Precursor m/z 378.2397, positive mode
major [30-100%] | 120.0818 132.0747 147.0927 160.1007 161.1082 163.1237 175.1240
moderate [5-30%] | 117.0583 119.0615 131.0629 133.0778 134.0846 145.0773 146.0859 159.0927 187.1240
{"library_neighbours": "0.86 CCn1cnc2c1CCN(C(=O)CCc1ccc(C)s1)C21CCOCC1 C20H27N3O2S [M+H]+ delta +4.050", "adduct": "[M+H]+", "formula": "C20H31N3O4", "fragments": "175.1240 C11H15N2+, 163.1237 C10H15N2+, 161.1082 C10H13N2+, 160.1007 C10H12N2+, 147.0927 C9H11N2+, 131.0629 C8H7N2+, 120.0818 C8H10N+, 119.0615 C7H7N2+", "groups": "amide; imidazole", "smiles": "CCn1cnc2c1CCN(C(=O)CCOCC1CCCO1)C21CCOCC1", "instrument": "Bruker timsTOF Pro 2", "collision_energy": "60 eV", "ccs": "188.3"}
